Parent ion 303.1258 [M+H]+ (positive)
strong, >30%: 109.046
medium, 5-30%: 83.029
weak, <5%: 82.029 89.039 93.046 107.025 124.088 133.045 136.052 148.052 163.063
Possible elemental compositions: C12H24F2O2S2 (-0.2 ppm), C15H15FN4O2 (+2.1 ppm), C16H24Cl2O (-6.3 ppm); 42 CHNOPSFCl formulas within 10 ppm. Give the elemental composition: C15H15FN4O2. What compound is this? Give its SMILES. Cc1noc2ncnc(N(CCO)Cc3cccc(F)c3)c12. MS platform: Bruker timsTOF Pro 2. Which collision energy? 60 eV. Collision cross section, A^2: 168.4.
